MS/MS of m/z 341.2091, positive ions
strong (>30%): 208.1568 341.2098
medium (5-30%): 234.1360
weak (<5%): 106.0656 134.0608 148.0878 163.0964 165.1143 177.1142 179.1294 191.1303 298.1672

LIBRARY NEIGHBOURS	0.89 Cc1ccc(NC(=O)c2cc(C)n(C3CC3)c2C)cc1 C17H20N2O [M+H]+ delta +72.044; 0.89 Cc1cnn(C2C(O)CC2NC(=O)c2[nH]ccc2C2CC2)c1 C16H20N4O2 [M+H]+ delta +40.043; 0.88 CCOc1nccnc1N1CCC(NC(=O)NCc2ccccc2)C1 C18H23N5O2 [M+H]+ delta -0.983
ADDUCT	[M+H]+
NEUTRAL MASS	340.2012
CANDIDATE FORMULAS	C18H24N6O (+2.0 ppm), C14H29FN2O6 (+2.5 ppm), C16H29N4O2P (-2.9 ppm), C20H30F2S (-5.3 ppm), C13H30FN4O3P (-6.3 ppm); 34 CHNOPSFCl formulas within 10 ppm
FORMULA	C18H24N6O
PRECURSOR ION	C18H25N6O+
SMILES	Cc1nnc(C2CN(C)CC23CN(C(=O)c2[nH]ccc2C2CC2)C3)[nH]1
INSTRUMENT	Bruker timsTOF Pro 2
COLLISION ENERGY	20 eV
CCS	188.7
